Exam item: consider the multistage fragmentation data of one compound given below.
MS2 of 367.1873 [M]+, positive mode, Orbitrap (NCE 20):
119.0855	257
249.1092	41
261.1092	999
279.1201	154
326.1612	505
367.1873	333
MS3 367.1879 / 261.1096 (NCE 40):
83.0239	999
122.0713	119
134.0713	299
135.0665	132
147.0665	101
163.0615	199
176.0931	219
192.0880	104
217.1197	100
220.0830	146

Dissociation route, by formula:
C19H23N6O2+, minus C8H10 gives C11H13N6O2+
{"formula": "C19H23N6O2+", "smiles": "CC1C(C)=NNC2=[N+]1C1C(=O)N(Cc3cc(C)ccc3C)C(=O)N(C)C1=N2", "name": "7-[(2,5-dimethylphenyl)methyl]-3,4,9-trimethyl-5,7,9-trihydro-1H,4H-1,2,4-tria zino[4,3-h]purine-6,8-dione"}
